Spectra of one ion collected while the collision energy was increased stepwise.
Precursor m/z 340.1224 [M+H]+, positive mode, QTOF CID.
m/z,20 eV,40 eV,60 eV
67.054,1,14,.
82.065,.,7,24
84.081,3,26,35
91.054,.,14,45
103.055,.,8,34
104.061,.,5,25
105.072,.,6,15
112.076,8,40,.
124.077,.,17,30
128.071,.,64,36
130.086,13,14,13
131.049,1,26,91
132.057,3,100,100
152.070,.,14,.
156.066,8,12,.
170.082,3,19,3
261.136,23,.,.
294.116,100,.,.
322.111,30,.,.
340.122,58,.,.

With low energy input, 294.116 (C15H20NO3S+) is the prominent product ion; with high energy input, 132.057 (C9H8O+) is.
Peak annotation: 322.111 C16H20NO4S+, 294.116 C15H20NO3S+, 261.136 C15H19NO3+, 170.082 C8H12NO3+, 156.066 C7H10NO3+, 152.070 C8H10NO2+, 132.057 C9H8O+, 131.049 C9H7O+. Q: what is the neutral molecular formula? C16H21NO5S. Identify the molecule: 1-(2-methanesulfonyl-3-phenylpropanoyl)piperidine-4-carboxylic acid. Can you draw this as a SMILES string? OC(=O)C1CCN(C(=O)C(Cc2ccccc2)S(C)(=O)=O)CC1.
